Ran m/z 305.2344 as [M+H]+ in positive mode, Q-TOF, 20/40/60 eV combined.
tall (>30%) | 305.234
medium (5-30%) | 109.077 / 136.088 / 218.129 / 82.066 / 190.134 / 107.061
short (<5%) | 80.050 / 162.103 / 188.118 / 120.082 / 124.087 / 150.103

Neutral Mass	304.2263
Precursor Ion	C17H29N4O+
Fragments	218.129 C12H16N3O+, 190.134 C11H16N3+, 136.088 C7H10N3+, 109.077 C6H9N2+, 107.061 C6H7N2+, 82.066 C5H8N+, 80.050 C5H6N+
Formula	C17H28N4O
Rdbe	6
Groups	amide; aniline nitrogen; piperidine
Smiles	Cc1cnc(C)c(N2CCC(C(=O)NC(C)C(C)C)CC2)n1
